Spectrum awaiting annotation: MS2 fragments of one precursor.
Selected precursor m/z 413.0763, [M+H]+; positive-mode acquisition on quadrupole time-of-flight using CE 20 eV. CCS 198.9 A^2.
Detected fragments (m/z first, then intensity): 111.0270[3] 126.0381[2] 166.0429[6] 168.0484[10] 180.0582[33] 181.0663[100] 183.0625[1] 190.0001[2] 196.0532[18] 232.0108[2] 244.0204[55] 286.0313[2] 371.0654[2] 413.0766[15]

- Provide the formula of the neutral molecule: C18H21ClN2O3S2
- In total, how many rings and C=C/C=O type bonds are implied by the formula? 9
- Groups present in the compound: amide, aniline nitrogen, sulfonamide, benzene ring, thiophene, aryl chloride
- What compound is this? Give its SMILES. CC(=O)NCCc1ccc(S(=O)(=O)N2CC(C)(C)c3c(Cl)cccc32)s1
